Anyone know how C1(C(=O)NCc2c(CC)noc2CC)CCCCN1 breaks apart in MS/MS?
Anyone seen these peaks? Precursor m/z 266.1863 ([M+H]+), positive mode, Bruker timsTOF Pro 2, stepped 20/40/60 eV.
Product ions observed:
tall (> 30 %): m/z 84.081 110.060 138.092
medium (5–30 %): m/z 266.187 129.103 141.103 82.065
